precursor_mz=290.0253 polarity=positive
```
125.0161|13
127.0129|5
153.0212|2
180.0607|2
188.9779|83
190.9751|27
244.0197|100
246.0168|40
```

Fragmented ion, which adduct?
[M+H]+
Assigned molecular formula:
C11H12ClNO4S
What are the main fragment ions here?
244.0197 C10H11ClNO2S+, 188.9779 C7H6ClO2S+, 125.0161 C7H6Cl+
Neutral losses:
CH2O2 (formic acid (or H2O + CO)) to 244.0197
In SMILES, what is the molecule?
Cc1cc(S(=O)(=O)N2CCC2C(=O)O)ccc1Cl
Identify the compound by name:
1-(4-chloro-3-methylbenzenesulfonyl)azetidine-2-carboxylic acid
Instrument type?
Bruker timsTOF Pro 2
Energy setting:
20 eV
Collision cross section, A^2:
158.6
